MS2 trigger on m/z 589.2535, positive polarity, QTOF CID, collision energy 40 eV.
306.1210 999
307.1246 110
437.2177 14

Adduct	[2M+Na]+
Formula	C16H17N3O2
Precursor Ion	C32H34N6NaO4+
Fragments	306.1210 C16H17N3NaO2+
Rdbe	10
